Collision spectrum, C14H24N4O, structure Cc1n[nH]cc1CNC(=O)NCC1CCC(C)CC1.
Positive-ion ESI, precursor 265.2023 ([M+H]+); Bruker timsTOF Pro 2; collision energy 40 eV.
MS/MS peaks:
#Ion m/z|I
83.061|224
95.061|1000
138.067|309
171.150|33
